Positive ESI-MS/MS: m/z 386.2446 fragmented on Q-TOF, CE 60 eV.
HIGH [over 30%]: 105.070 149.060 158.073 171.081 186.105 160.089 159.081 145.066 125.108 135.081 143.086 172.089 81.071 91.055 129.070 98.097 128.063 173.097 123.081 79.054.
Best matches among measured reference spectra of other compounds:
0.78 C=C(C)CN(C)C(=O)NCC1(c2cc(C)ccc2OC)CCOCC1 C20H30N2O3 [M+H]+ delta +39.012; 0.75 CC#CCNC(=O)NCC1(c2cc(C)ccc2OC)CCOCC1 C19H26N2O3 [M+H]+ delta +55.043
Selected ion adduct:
[M+H]+
Formulas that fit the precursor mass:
C22H31N3O3 (+2.0 ppm), C20H33F2N3S (+2.6 ppm), C13H36N7O2PS (-4.0 ppm), C18H35F3NO2P (+4.1 ppm), C11H31N9O6 (-6.2 ppm); 44 CHNOPSFCl formulas within 10 ppm
Chemical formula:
C22H31N3O3
Main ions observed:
186.105 C11H12N3+, 171.081 C12H11O+, 160.089 C9H10N3+, 159.081 C11H11O+, 105.070 C8H9+
Name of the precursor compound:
1-(2-cyanocyclohexyl)-3-{[4-(2-methoxy-5-methylphenyl)oxan-4-yl]methyl}urea
Translate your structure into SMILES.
O1CCC(CNC(=O)NC2CCCCC2C#N)(c2cc(C)ccc2OC)CC1
